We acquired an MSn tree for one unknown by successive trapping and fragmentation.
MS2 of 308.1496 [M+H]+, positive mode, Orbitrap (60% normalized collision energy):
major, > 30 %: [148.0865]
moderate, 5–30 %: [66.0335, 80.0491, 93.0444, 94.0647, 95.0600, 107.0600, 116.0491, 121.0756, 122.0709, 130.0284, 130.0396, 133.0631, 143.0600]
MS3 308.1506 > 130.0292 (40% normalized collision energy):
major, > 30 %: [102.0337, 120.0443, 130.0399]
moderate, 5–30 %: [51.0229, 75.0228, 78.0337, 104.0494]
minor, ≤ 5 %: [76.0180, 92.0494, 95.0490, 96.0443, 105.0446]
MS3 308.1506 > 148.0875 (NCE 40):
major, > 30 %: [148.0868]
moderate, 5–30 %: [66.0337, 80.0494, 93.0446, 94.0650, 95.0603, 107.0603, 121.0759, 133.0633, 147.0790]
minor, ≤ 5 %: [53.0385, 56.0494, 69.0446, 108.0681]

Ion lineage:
C17H18N5O+ -(C9H14N4)-> C8H4NO+
C17H18N5O+ -(C9H8N2O)-> C8H10N3+
- Which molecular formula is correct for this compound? C17H17N5O
- Canonical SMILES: c1cc(C(=O)N(C)C2CN(c3ccc(C)nn3)C2)ccc1C#N
